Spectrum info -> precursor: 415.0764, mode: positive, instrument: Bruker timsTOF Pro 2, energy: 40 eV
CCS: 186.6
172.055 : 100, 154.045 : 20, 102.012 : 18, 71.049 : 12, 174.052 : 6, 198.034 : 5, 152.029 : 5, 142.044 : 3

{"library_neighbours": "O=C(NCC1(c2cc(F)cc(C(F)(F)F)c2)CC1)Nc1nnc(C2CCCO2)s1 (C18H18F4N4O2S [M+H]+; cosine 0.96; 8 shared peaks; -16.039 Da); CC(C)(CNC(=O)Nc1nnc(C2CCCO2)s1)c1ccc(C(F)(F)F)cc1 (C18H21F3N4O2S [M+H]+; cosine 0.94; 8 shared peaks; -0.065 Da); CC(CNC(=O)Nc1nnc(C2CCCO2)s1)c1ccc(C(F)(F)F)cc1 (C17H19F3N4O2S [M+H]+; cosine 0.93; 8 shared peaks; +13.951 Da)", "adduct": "[M+H]+", "formula": "C17H20Cl2N4O2S", "fragments": "152.029 C6H6N3S+, 102.012 C2H4N3S+, 71.049 C4H7O+", "smiles": "CC(C)(CNC(=O)Nc1nnc(C2CCCO2)s1)c1ccc(Cl)c(Cl)c1"}
